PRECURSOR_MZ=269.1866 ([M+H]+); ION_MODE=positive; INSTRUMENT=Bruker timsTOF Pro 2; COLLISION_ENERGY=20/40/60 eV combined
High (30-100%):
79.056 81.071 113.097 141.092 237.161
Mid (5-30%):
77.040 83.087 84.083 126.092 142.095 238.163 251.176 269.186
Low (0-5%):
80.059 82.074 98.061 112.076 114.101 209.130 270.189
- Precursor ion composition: C14H25N2O3+
- What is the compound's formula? C14H24N2O3
- Groups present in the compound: amide; lactam; methoxy
- Molecule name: 1-(2-methoxyethyl)-N-(2-oxoazepan-3-yl)cyclobutane-1-carboxamide
- What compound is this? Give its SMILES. COCCC1(C(=O)NC2CCCCNC2=O)CCC1
